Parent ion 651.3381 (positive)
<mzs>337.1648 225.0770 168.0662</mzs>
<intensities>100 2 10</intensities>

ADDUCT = [2M+Na]+
FORMULA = C17H22N4O2
SMILES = CCCC1(NC(=O)c2cn(-c3ccc(C)cc3)nn2)CCOC1
INSTRUMENT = Bruker timsTOF Pro 2
COLLISION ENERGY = 60 eV
CCS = 264.7
